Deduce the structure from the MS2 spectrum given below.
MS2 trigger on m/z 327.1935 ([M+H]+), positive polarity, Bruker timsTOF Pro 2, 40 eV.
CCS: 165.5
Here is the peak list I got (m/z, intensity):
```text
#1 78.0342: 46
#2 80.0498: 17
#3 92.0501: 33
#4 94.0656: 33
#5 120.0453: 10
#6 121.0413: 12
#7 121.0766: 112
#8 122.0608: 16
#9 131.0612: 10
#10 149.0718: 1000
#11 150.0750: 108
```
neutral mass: 326.1855
precursor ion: C17H23N6O+
fragments: 149.0718 C8H9N2O+, 121.0766 C7H9N2+, 94.0656 C6H8N+, 92.0501 C6H6N+, 78.0342 C5H4N+
formula: C17H22N6O
rdbe: 10
groups: amide; pyridine
smiles: c1cnc(N(C)C)c(C(=O)N2CCCN(c3cccnn3)CC2)c1
